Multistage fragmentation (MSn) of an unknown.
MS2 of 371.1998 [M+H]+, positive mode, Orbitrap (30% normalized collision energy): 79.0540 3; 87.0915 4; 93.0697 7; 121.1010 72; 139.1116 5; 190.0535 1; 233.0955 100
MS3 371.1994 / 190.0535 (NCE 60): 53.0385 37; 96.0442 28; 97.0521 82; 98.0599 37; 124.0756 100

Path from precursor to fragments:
C18H31N2O4S+, minus C11H19NO gives C7H12NO3S+
{"formula": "C18H30N2O4S", "smiles": "O=C(CCC1CCCCC1)N1CCN(C(=O)C2CCS(=O)(=O)C2)CC1"}
